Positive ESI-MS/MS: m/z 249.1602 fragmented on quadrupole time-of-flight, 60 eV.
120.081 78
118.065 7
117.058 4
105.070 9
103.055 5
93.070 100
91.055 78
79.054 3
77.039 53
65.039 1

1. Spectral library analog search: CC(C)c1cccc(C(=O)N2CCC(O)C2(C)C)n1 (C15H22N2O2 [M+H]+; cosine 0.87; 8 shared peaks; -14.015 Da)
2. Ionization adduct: [M+H]+
3. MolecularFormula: C14H20N2O2
4. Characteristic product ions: 91.055 = benzyl/tropylium, 77.039 = phenyl
5. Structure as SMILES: CC(=O)NCc1ccccc1CN1CCOCC1
